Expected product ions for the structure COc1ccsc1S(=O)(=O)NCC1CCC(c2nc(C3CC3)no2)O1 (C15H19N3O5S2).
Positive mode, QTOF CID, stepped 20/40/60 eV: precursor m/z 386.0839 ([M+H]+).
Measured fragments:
BEGIN PEAKS
mz:82.066 int:9
mz:85.011 int:10
mz:101.006 int:10
mz:110.061 int:7
mz:129.002 int:10
mz:162.024 int:4
mz:175.088 int:4
mz:176.969 int:27
mz:192.114 int:10
mz:272.071 int:100
mz:276.037 int:4
mz:386.085 int:13
END PEAKS
